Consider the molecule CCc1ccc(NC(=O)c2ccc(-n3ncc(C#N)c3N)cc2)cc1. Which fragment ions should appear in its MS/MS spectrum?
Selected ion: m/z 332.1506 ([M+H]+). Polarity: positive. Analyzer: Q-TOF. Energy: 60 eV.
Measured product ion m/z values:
strong (>30%): 156.0567 [C9H6N3+] 129.0459 118.0532
medium (5-30%): 183.0671 [C10H7N4+] 182.0595 90.0346 [C6H4N+] 211.0619 [C11H7N4O+] 102.0349 [C7H4N+]
